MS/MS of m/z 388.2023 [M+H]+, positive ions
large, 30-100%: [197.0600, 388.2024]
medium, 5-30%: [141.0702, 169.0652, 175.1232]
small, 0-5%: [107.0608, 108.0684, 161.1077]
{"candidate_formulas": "C24H25N3O2 (+0.9 ppm), C16H35ClNO5P (+2.3 ppm), C13H28ClF2N7O2 (-2.8 ppm), C14H28F3N5O2S (+8.9 ppm); 72 CHNOPSFCl formulas within 10 ppm", "formula": "C24H25N3O2", "name": "3-phenoxy-N-{[1-(pyridin-4-yl)piperidin-4-yl]methyl}benzamide", "smiles": "O=C(NCC1CCN(c2ccncc2)CC1)c1cccc(Oc2ccccc2)c1", "instrument": "Bruker timsTOF Pro 2", "collision_energy": "40 eV", "ccs": "193.2"}
